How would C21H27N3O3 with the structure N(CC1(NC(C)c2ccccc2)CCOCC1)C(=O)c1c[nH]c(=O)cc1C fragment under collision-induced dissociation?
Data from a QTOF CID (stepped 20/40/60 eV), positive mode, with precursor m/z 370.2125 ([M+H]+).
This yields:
77.039 Th / 89 <C6H5+>; 79.055 Th / 101 <C6H7+>; 80.050 Th / 22 <C5H6N+>; 96.081 Th / 48 <C6H10N+>; 97.065 Th / 108 <C6H9O+>; 103.054 Th / 91 <C8H7+>; 105.070 Th / 999 <C8H9+>; 108.045 Th / 35 <C6H6NO+>; 114.092 Th / 57 <C6H12NO+>; 136.040 Th / 782 <C7H6NO2+>; 153.066 Th / 21 <C7H9N2O2+>; 219.113 Th / 32 <C12H15N2O2+>; 249.124 Th / 407 <C13H17N2O3+>; 266.151 Th / 541 <C13H20N3O3+>; 370.213 Th / 109 <C21H28N3O3+>
Collision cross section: 192.2
